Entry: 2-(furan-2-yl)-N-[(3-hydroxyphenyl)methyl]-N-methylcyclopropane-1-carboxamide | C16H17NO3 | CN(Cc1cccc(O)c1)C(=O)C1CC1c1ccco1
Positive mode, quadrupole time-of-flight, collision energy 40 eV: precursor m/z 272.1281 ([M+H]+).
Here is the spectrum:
mass_to_charge = [77.040, 79.055, 107.050, 135.045];
relInt = [24, 11, 100, 2];
